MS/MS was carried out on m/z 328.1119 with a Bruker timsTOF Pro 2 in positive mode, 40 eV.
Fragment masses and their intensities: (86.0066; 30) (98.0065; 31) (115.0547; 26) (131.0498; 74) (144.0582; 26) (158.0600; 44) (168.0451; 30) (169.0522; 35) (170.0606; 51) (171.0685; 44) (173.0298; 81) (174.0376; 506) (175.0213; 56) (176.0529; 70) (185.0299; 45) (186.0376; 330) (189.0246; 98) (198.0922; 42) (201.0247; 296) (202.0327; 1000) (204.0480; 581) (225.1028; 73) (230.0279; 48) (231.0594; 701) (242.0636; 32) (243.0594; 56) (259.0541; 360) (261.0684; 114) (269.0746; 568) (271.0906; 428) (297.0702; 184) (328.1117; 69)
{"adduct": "[M+H]+", "formula": "C17H17N3O2S", "smiles": "CNC(=O)c1cnc(C=Cc2cccc(OCCCC#N)c2)s1"}
